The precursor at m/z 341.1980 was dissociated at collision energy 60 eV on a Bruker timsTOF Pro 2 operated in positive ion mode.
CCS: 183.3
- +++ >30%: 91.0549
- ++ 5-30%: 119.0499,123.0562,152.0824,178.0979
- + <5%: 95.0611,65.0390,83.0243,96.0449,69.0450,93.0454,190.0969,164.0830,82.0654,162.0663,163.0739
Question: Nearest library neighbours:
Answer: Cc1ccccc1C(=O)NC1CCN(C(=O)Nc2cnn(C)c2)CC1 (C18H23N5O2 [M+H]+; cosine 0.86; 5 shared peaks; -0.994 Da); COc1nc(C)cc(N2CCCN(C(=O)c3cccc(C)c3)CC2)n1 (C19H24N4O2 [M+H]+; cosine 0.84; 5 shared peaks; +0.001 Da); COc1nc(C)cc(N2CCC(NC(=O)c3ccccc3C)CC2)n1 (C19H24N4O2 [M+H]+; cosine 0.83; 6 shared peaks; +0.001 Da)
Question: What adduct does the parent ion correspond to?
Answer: [M+H]+
Question: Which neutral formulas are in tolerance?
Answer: C13H30Cl2N6 (-0.5 ppm), C19H24N4O2 (+2.3 ppm), C18H29ClN2O2 (-3.0 ppm); 37 CHNOPSFCl formulas within 10 ppm
Question: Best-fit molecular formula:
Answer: C19H24N4O2
Question: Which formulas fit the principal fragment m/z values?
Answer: 123.0562 C6H7N2O+, 119.0499 C8H7O+, 91.0549 C7H7+
Question: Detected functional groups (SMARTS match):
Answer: amide, methoxy, benzene ring, piperidine, pyrimidine
Question: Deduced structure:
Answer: COc1cc(C)nc(N2CCC(NC(=O)c3ccccc3C)CC2)n1
